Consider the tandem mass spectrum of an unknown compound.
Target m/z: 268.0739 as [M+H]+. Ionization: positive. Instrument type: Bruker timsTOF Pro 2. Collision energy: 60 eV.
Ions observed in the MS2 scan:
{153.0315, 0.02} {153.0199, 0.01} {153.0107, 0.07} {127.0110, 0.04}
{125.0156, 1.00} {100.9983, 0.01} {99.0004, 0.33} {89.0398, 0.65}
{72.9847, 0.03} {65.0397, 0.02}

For [M+H]+ the neutral molecule weighs 268.0739 - 1.0073 = 267.0666.
27 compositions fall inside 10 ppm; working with C13H14ClNO3 (+1.5 ppm; RDBE 7).
Explaining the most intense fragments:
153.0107 C8H6ClO+, loss of C5H9NO2
125.0156 C7H6Cl+, loss of C6H9NO3; chlorobenzyl
89.0398 C7H5+, loss of C6H10ClNO3
Our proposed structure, C=CCN(CC(=O)O)C(=O)c1ccc(Cl)c(C)c1, matches the formula C13H14ClNO3.
